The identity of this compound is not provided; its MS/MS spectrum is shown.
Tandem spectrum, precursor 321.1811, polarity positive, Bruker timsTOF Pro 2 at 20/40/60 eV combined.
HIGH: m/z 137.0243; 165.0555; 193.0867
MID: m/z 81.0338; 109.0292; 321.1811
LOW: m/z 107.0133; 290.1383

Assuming [M+H]+, subtracting the adduct gives 321.1811 - 1.0073 = 320.1738 Da for the neutral.
27 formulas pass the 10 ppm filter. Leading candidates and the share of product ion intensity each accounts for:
C17H24N2O4 +0.7 ppm, 100%
C15H26F2N2OS +1.4 ppm, 89%
C10H24N8O2S -1.5 ppm, 99%
C12H25ClN6O2 +3.3 ppm, 89%
C17H24N2O4 was retained as the molecular formula: +0.7 ppm, RDBE 7, best fragment agreement.
What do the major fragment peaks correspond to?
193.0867 C11H13O3+, loss of C6H12N2O
165.0555 C9H9O3+, loss of C8H16N2O
109.0292 C6H5O2+, loss of C11H20N2O2
81.0338 C5H5O+, loss of C12H20N2O3
With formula C17H24N2O4, the structure that explains the spectrum is CCOc1ccc(C(=O)NC2CCC(=O)N(C)C2)cc1OCC.
